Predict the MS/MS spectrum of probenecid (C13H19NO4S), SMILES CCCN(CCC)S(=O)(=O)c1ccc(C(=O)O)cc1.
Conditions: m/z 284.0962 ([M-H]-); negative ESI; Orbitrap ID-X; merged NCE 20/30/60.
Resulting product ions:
**S (30-100%)** 63.9621 [O2S-],64.9699 [HO2S-],139.9937 [C6H4O2S-],141.0014 [C6H5O2S-],164.0750 [C6H14NO2S-],198.0589 [C9H12NO2S-],240.1058 [C12H18NO2S-],284.0951 [C13H18NO4S-]
